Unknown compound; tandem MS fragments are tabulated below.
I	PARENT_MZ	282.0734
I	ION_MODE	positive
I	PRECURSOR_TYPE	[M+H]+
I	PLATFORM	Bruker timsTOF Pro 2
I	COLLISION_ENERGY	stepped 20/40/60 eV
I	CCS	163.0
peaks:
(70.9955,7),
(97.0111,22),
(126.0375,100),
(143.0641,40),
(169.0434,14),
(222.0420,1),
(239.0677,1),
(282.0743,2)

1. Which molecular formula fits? C12H15N3OS2
2. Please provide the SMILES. N(Cc1ccsc1)C(=O)NCc1csc(CC)n1
